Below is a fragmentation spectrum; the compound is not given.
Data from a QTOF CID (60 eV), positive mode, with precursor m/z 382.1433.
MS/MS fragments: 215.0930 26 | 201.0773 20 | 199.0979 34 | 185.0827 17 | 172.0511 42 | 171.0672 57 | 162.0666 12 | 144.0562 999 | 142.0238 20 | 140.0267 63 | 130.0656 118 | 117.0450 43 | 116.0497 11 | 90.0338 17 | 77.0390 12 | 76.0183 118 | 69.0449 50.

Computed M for [M+H]+: 382.1433 - 1.0073 = 381.1360
formula_candidates=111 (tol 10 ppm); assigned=C20H20ClN5O; error=+1.0 ppm; rdbe=13
Reading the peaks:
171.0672 C9H7N4+, loss of C11H14ClNO
144.0562 C8H6N3+, loss of C12H15ClN2O
140.0267 C7H7ClN+, loss of C13H14N4O
130.0656 C9H8N+, loss of C11H13ClN4O
76.0183 C5H2N+, loss of C15H19ClN4O
Proposed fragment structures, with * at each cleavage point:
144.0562 *c1cc(-n2cccn2)ccn1
76.0183 *c1ccnc(*)c1
What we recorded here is 1-(2-chlorophenyl)-4-[4-(1H-pyrazol-1-yl)pyridine-2-carbonyl]-1,4-diazepane, with formula C20H20ClN5O and SMILES O=C(c1cc(-n2cccn2)ccn1)N1CCCN(c2ccccc2Cl)CC1.
